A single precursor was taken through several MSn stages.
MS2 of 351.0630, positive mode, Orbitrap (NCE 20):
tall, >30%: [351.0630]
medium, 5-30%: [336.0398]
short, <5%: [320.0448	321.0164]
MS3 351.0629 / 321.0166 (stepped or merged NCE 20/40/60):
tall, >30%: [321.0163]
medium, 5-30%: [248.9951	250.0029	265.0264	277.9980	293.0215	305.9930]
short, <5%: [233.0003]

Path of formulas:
C17H16ClO6+, minus C2H6 gives C15H10ClO6+
1. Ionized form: [M+H]+
2. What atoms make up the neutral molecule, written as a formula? C17H15ClO6
3. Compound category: Benzofurans
4. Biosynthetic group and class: Polyketides / Aromatic polyketides
5. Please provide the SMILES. COC1=CC(=O)C=C(C)C12Oc1c(Cl)c(OC)cc(OC)c1C2=O
6. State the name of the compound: Dehydrogriseofulvin
7. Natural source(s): Penicillium concentricum
